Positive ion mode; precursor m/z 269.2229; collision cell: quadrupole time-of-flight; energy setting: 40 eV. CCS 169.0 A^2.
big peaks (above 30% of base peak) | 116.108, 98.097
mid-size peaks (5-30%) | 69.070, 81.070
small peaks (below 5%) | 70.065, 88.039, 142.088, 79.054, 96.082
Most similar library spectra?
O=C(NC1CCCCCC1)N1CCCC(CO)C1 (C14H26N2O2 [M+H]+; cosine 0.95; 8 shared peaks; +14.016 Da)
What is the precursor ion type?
[M+H]+
Neutral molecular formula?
C15H28N2O2
Structure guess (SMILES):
O=C(NC1CCCCCCC1)N1CCCC(CO)C1
